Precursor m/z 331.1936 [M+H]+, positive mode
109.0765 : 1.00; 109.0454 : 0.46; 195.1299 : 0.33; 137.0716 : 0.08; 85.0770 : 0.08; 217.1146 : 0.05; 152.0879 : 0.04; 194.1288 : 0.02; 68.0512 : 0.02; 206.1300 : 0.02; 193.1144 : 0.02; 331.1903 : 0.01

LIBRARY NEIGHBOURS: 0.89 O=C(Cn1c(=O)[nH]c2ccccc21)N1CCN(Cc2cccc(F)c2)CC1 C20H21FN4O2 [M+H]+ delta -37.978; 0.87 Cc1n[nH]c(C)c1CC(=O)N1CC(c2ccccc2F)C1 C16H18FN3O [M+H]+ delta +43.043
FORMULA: C18H23FN4O
PRECURSOR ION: C18H24FN4O+
FRAGMENTS: 195.1299 C11H16FN2+, 109.0765 C6H9N2+, 109.0454 C7H6F+
DIAGNOSTIC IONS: 109.0454 = fluorobenzyl
SMILES: Cc1n[nH]c(C)c1CC(=O)N1CCN(Cc2cccc(F)c2)CC1
INSTRUMENT: Bruker timsTOF Pro 2
COLLISION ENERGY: 40 eV
CCS: 192.3
